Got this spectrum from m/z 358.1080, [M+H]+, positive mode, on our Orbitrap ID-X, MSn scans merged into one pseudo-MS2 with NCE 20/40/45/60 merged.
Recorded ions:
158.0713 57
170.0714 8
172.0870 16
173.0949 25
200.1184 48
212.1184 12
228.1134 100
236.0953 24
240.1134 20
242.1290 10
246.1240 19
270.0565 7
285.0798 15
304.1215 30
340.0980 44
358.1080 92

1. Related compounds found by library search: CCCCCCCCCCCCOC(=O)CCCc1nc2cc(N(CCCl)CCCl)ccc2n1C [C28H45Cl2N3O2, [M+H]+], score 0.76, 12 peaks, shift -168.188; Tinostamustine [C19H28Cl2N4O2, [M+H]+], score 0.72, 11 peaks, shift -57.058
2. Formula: C16H21Cl2N3O2
3. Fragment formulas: 340.0980 C16H20Cl2N3O+, 228.1134 C13H14N3O+, 200.1184 C12H14N3+
4. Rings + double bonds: 7
5. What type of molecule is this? Benzimidazoles
6. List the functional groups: carboxylic acid, aniline nitrogen, benzene ring, imidazole
7. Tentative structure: Cn1c(CCCC(=O)O)nc2cc(N(CCCl)CCCl)ccc21
8. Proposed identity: Bendamustine
